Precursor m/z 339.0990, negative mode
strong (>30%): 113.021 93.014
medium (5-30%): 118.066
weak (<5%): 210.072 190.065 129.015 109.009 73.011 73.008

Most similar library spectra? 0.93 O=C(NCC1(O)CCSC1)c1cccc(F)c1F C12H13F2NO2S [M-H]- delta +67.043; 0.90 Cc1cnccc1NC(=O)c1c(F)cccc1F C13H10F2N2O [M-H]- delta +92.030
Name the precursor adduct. [M-H]-
Formulas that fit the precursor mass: C8H20ClF3N6OS (+0.8 ppm), C16H18F2N2O2S (+1.7 ppm), C15H17FN2O6 (-2.3 ppm), C19H12N6O (-2.9 ppm), C14H26ClO3PS (+10.0 ppm); 88 CHNOPSFCl formulas within 10 ppm
What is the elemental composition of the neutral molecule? C16H18F2N2O2S
Which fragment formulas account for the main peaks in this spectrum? 118.066 C8H8N-, 113.021 C6H3F2-, 93.014 C6H2F-
Structure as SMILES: Cc1ccc(CN(C)C)cc1NS(=O)(=O)c1cccc(F)c1F
Compound: N-{5-[(dimethylamino)methyl]-2-methylphenyl}-2,3-difluorobenzene-1-sulfonamide
MS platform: Bruker timsTOF Pro 2
Collision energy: 60 eV
Collision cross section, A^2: 174.9
